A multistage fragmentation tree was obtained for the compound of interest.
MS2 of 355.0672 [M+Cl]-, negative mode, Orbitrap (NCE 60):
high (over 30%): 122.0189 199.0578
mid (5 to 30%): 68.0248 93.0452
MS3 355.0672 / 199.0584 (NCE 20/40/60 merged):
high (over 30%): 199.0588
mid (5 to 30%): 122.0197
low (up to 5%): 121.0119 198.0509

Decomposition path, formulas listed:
C19H16ClN2OS-, minus C6H5ClN2O gives C13H11S-
Give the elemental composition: C19H16N2OS. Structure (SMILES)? O=C(Nc1ccncc1)C(Sc1ccccc1)c1ccccc1.
